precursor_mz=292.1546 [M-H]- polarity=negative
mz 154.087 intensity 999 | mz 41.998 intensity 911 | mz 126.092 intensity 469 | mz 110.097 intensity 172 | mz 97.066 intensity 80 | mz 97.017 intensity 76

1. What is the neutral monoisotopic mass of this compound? 293.1627
2. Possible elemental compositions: C10H24N5O3P (+0.7 ppm), C17H24FNS (+1.8 ppm), C16H23NO4 (-2.8 ppm); 6 CHNOPSFCl formulas within 5 ppm
3. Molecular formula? C16H23NO4
4. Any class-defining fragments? 41.998 = cyanate
5. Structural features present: ester; amide; phenol; methoxy; benzene ring
6. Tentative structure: CCCCCC(=O)NC(Cc1ccc(O)cc1)C(=O)OC
7. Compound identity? Defensamide
8. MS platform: Orbitrap ID-X
9. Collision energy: 60% (normalized)
